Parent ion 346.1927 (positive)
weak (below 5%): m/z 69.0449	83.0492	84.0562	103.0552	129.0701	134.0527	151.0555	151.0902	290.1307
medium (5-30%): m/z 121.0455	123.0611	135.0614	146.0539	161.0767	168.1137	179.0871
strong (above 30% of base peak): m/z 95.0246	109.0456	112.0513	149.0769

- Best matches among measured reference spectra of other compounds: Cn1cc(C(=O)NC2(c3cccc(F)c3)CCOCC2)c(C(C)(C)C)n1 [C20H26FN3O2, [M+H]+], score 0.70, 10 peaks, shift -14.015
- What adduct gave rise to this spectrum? [M+H]+
- MolecularFormula: C19H24FN3O2
- Peaks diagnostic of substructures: 109.0456 = fluorobenzyl
- Annotation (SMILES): CC(C)(C)n1cc(C(=O)NC2(c3cccc(F)c3)CCOCC2)cn1
- MS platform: Bruker timsTOF Pro 2
- Which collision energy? 40 eV
- Collision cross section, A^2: 185.9
